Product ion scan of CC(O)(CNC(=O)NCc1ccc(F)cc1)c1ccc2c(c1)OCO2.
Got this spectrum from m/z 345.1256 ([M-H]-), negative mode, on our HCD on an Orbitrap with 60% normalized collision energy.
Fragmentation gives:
41.998	999	CNO-
72.045	373
91.018	714
